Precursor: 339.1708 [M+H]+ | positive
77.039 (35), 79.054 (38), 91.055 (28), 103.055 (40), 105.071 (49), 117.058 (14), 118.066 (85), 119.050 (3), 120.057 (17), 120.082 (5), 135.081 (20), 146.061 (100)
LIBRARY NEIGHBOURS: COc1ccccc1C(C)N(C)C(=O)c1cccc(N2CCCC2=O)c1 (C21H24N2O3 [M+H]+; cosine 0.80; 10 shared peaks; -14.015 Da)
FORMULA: C20H22N2O3
FRAGMENTS: 146.061 C9H8NO+, 118.066 C8H8N+, 105.071 C8H9+
SMILES: COc1ccc(CCNC(=O)c2ccc3c(c2)CCN3C(C)=O)cc1
NAME: 1-acetyl-N-[2-(4-methoxyphenyl)ethyl]-2,3-dihydro-1H-indole-5-carboxamide
INSTRUMENT: Bruker timsTOF Pro 2
COLLISION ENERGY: 60 eV
CCS: 185.2
